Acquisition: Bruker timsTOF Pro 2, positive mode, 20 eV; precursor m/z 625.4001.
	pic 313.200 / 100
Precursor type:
[2M+H]+
Neutral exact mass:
312.1950
Top-ranked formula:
C18H24N4O
